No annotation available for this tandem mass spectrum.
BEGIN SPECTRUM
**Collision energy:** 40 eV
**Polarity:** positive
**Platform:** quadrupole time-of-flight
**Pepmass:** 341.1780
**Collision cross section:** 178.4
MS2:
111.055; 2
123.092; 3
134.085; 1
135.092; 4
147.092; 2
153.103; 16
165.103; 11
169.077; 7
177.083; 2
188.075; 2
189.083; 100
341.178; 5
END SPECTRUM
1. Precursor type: [M+H]+
2. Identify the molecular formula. C19H21FN4O
3. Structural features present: benzene ring; pyridine; imidazole; aryl fluoride
4. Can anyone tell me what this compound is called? 8-fluoro-2-methyl-N-{[(2R,3S)-2-(1-methyl-1H-imidazol-2-yl)oxolan-3-yl]methyl}quinolin-4-amine
5. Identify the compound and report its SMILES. Cc1cc(NCC2CCOC2c2nccn2C)c2cccc(F)c2n1
